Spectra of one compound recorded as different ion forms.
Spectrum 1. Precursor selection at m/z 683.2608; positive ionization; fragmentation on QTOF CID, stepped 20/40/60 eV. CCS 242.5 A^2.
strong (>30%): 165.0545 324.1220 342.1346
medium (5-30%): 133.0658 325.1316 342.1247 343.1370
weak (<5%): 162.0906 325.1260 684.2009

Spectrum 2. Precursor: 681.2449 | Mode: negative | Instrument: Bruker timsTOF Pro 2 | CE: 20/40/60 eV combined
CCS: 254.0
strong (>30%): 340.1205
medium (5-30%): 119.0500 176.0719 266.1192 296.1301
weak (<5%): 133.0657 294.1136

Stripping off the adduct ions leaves 341.1268 from 683.2608 as [2M+H]+; 341.1261 from 681.2449 as [2M-H]-.
formula	C19H19NO5
fragments	from the [2M-H]- precursor, 340.1205 C19H18NO5-, 296.1301 C18H18NO3-, 266.1192 C17H16NO2-, 176.0719 C10H10NO2-, 119.0500 C8H7O-
smiles	COc1ccc(CNC(=O)C2CCOc3ccccc32)cc1C(=O)O
